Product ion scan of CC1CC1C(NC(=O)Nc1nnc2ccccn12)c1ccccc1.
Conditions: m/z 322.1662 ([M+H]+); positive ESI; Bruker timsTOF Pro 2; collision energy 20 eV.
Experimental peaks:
strong (>30%): 145.102
medium (5-30%): 117.070 135.067 161.047 178.073 305.140 322.166
Collision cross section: 174.2
